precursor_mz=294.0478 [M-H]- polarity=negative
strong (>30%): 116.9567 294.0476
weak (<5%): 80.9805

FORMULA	C13H14ClN3OS
FRAGMENTS	116.9567 C4H2ClS-
SMILES	Cc1cn2c(n1)CCC(NC(=O)c1ccc(Cl)s1)C2
NAME	5-chloro-N-{2-methyl-5H,6H,7H,8H-imidazo[1,2-a]pyridin-6-yl}thiophene-2-carboxamide
INSTRUMENT	Bruker timsTOF Pro 2
COLLISION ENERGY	20 eV
CCS	182.7
